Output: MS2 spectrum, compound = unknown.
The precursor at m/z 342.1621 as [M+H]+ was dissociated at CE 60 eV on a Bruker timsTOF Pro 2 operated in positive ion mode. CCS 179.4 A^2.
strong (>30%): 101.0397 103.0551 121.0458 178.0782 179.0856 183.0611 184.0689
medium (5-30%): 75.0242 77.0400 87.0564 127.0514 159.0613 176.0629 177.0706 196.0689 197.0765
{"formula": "C19H20FN3O2", "rdbe": "11", "groups": "amide, secondary amine, urea, benzene ring, aryl fluoride", "smiles": "O=C(CNC(Cc1ccccc1)c1ccccc1F)N1CCNC1=O"}
